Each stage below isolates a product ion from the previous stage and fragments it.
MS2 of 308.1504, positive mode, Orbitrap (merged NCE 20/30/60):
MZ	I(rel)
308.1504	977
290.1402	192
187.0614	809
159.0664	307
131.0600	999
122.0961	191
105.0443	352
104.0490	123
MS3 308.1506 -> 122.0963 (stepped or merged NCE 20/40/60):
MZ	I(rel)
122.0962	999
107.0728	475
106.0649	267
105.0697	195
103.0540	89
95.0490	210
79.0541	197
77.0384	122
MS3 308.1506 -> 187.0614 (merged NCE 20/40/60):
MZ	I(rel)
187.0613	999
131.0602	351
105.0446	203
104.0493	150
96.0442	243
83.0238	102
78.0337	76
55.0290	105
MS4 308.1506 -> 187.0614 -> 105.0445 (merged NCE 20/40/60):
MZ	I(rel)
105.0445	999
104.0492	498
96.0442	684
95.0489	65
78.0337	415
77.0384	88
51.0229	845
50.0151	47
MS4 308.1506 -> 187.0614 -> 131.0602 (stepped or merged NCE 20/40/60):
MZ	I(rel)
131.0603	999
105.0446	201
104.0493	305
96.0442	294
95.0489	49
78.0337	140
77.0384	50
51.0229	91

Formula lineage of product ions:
C17H18N5O+ -(C9H6N4O)-> C8H12N+
C17H18N5O+ -(C8H11N)-> C9H7N4O+ -(CN2O)-> C8H7N2+
Adduct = [M+H]+
Formula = C17H17N5O
Name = N~1~-(3,5-DIMETHYLPHENYL)-2-[3-(2-PYRIDYL)-1H-1,2,4-TRIAZOL-5-YL]ACETAMIDE
Smiles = Cc1cc(C)cc(NC(=O)Cc2nc(-c3ccccn3)n[nH]2)c1
